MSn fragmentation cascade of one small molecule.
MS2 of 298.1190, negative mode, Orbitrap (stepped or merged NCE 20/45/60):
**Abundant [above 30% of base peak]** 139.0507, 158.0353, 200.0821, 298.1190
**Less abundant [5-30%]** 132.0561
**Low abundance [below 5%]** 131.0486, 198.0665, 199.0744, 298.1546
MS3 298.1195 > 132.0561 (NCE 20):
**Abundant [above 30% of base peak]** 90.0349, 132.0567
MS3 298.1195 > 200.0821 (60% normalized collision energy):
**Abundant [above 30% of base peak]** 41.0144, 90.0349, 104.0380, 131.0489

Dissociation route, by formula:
C16H16N3O3- -(C9H10O3)-> C7H6N3-
C16H16N3O3- -(C5H6O2)-> C11H10N3O-
Adduct: [M-H]-
Formula: C16H17N3O3
Smiles: O=C(Nc1cccc(-c2noc(C3CCCO3)n2)c1)C1CC1
